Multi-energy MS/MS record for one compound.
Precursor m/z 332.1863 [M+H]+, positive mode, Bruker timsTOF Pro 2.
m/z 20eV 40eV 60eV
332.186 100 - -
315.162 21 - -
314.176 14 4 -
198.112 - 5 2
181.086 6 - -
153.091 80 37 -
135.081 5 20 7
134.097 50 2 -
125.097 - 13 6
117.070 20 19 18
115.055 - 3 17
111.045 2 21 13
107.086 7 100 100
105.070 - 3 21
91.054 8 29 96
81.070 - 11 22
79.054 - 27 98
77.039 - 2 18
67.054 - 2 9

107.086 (C8H11+) becomes the base peak at high energy, while 332.186 (C19H26NO4+) holds that role at low energy.
Formula: C19H25NO4
Smiles: O=C(O)C12CCC(C(=O)NC(CO)Cc3ccccc3)(CC1)CC2
